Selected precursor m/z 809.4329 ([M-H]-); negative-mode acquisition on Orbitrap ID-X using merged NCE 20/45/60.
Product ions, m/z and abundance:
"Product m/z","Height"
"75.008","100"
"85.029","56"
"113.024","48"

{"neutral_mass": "810.4402", "precursor_ion": "C42H65O15-", "fragments": "113.024 C5H5O3-, 85.029 C4H5O2-, 75.008 C2H3O3-", "diagnostic_ions": "113.024 = hexuronic-acid or hexose ring fragment", "formula": "C42H66O15", "rdbe": "10", "class": "Lipids and lipid-like molecules > Prenol lipids > Terpene glycosides", "np_class": "Terpenoids / Triterpenoids / Oleanane triterpenoids", "groups": "carboxylic acid; ester; alcohol; glycoside", "smiles": "C1CC(C)(CO)CC2C3=CCC4C5(C)CCC(OC6OC(C(=O)O)C(O)C(O)C6O)C(C)(C)C5CCC4(C)C3(C)CCC12C(=O)OC1OC(CO)C(O)C(O)C1O", "reported_from": "Tetraena decumbens"}
